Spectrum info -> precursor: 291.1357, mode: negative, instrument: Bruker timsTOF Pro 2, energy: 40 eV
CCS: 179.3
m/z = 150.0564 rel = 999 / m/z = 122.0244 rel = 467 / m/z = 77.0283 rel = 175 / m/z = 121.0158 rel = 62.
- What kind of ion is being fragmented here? [M-H]-
- Which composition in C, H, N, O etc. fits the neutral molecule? C15H20N2O4
- Composition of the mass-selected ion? C15H19N2O4-
- Interpreted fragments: 150.0564 C8H8NO2-; 122.0244 C6H4NO2-; 77.0283 C5H3N-
- Any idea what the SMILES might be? C(=O)(NCC1CCCOC1)c1ccc(C(=O)OCC)cn1
